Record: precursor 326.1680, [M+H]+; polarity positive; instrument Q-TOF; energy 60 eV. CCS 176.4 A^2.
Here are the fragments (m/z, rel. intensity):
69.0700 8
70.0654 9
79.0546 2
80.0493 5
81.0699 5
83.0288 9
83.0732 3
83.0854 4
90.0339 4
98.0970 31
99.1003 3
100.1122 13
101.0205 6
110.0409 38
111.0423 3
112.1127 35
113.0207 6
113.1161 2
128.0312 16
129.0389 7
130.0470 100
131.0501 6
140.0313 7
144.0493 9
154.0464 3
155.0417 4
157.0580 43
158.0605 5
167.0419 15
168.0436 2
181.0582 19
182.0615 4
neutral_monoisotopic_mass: 325.1602
Any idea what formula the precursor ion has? C16H22F2N3O2+
Assign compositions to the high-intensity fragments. 181.0582 C9H7F2N2+, 157.0580 C7H7F2N2+, 130.0470 C6H6F2N+, 112.1127 C7H14N+, 98.0970 C6H12N+
Assign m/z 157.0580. C7H7F2N2+
Neutral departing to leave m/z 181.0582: C7H15NO2
Identify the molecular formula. C16H21F2N3O2
Sum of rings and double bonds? 7
Structural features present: amide; aniline nitrogen; benzene ring; piperidine; aryl fluoride
Compound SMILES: c1(NC(C)=O)cc(F)c(F)cc1NCC(=O)N1CCCC(C)C1
